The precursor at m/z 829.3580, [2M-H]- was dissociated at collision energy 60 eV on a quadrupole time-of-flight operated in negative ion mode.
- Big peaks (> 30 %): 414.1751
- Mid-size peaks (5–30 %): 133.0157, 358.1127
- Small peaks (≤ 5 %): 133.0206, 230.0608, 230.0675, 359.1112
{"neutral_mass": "415.1820", "formula": "C21H23F2N5O2", "precursor_ion": "C42H45F4N10O4-", "smiles": "CC(C)(C)n1cc(C#N)c(NC(=O)C2CCN(C(=O)c3ccc(F)cc3F)CC2)n1"}
